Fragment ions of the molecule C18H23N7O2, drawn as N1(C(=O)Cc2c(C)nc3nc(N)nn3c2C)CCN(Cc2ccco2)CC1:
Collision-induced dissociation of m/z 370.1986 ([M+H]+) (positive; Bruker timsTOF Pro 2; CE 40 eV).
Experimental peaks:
* 81.034 <0.253>
* 176.094 <0.326>
* 177.101 <0.540>
* 204.089 <1.000>
* 206.104 <0.092>
* 233.115 <0.059>
* 245.115 <0.034>
* 261.147 <0.171>
* 274.142 <0.133>
* 288.158 <0.040>
* 352.189 <0.054>
* 370.200 <0.202>
